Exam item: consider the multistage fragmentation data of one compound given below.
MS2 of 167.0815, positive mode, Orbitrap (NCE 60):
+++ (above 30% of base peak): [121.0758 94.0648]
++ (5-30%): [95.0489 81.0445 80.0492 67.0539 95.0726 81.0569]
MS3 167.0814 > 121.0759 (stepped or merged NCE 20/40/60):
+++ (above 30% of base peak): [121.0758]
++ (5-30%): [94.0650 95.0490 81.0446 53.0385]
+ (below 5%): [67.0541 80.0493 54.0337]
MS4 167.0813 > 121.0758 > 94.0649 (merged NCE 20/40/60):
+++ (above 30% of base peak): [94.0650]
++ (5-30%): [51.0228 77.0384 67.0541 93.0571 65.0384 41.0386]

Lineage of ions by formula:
C8H11N2O2+ -(CH2O2)-> C7H9N2+ -(CHN)-> C6H8N+
The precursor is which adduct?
[M+H]+
MolecularFormula:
C8H10N2O2
Resolved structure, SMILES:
O=C(O)C1CCCc2[nH]ncc21
